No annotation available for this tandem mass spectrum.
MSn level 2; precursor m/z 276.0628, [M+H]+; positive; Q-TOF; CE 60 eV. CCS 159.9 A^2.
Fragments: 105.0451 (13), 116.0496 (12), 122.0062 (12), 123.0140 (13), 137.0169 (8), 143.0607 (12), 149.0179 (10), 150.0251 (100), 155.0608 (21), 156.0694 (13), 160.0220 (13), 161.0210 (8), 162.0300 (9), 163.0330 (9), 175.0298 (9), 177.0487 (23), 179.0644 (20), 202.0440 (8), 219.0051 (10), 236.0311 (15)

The [M+H]+ assignment implies a neutral mass of 276.0628 - 1.0073 = 275.0555 Da.
We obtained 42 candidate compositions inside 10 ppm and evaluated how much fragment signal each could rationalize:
C13H13N3S2 +1.6 ppm, 91%
C11H15FNO2PS +3.7 ppm, 81%
C10H11F2N3O2S +5.5 ppm, 83%
C5H9F4N7S -7.6 ppm, 81%
C5H12ClF2N7S +8.6 ppm, 81%
Fragment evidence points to C13H13N3S2; deviation +1.6 ppm, 9 rings plus double bonds.
Observed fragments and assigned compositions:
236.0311 C10H10N3S2+, loss of C3H4
219.0051 C10H7N2S2+, loss of C3H7N
202.0440 C10H8N3S+, loss of C3H6S
Answer: 5-(prop-2-yn-1-ylsulfanyl)-8-thia-4,6-diazatricyclo[7.4.0.0,2,7]trideca-1(9),2,4,6-tetraen-3-amine; C13H13N3S2; C#CCSc1nc(N)c2c3c(sc2n1)CCCC3
